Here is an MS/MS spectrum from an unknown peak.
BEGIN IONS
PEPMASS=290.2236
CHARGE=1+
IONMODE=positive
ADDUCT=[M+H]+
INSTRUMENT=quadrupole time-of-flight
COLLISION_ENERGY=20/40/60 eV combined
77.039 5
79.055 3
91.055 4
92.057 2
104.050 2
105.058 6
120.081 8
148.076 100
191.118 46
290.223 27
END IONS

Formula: C17H27N3O
Groups: amide, tertiary amine, aniline nitrogen, benzene ring, piperidine
Smiles: CC1CCN(CCNC(=O)c2ccc(N(C)C)cc2)CC1
